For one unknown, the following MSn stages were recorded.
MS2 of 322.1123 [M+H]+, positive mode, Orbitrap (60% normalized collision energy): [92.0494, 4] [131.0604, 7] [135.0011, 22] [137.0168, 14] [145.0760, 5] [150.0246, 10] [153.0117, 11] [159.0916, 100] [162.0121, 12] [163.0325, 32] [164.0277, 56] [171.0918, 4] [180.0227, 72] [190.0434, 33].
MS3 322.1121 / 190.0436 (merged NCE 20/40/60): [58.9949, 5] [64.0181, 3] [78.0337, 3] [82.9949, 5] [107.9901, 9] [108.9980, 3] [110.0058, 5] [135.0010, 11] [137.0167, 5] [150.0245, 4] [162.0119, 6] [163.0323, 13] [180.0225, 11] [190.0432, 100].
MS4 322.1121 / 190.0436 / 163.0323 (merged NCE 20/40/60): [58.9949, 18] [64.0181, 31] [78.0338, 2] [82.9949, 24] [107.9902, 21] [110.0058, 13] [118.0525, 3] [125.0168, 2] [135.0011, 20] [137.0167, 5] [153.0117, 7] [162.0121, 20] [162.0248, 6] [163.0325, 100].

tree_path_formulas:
C17H16N5S+, minus C8H8N2 gives C9H8N3S+, minus CHN gives C8H7N2S+
1. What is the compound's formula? C17H15N5S
2. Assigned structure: Cc1nc2ccccc2n1C1CN(c2nc3cnccc3s2)C1
